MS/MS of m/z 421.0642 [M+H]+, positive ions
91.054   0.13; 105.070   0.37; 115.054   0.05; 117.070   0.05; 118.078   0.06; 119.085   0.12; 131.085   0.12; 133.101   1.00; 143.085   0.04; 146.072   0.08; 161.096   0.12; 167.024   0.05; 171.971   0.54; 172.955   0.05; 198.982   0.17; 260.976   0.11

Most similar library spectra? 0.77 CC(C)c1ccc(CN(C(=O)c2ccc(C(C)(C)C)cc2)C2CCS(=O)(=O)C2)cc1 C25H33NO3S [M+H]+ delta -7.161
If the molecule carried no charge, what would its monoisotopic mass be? 420.0578
Which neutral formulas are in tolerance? C25H10ClFN4 (-2.1 ppm), C19H18Cl2N4OS (-2.2 ppm), C12H17FO15 (+4.2 ppm); 153 CHNOPSFCl formulas within 5 ppm
Which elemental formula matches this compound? C19H18Cl2N4OS
Product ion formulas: 133.101 C10H13+; 131.085 C10H11+; 105.070 C8H9+
Best-matching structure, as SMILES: Cc1cc(C)c(C(=O)CSc2nnc(-c3ccc(Cl)cc3Cl)n2N)c(C)c1
Instrument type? Orbitrap ID-X
Which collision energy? NCE 60%
